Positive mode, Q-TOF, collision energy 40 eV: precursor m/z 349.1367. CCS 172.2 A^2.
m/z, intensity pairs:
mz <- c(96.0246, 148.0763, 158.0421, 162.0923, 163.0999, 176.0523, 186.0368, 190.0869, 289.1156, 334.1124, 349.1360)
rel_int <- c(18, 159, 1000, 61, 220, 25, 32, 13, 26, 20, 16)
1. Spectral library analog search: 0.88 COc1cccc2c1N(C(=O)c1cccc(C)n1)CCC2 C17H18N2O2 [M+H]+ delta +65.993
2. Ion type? [M+H]+
3. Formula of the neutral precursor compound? C18H18F2N2O3
4. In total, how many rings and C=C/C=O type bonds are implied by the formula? 10
5. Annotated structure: COc1cccc2c1N(C(=O)c1cc(OCC(F)F)ccn1)CCC2
